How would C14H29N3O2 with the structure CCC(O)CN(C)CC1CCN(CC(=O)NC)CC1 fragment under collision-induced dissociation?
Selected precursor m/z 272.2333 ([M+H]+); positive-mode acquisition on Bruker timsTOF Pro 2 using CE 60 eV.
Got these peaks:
79.0546 : 8 / 81.0698 : 10 / 82.0652 : 41 / 94.0659 : 9 / 95.0734 : 13 / 98.0970 : 23 / 101.0712 : 7 / 108.0810 : 7 / 110.0968 : 100 / 112.1126 : 6 / 138.0915 : 13 / 169.1341 : 54
Collision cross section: 162.1
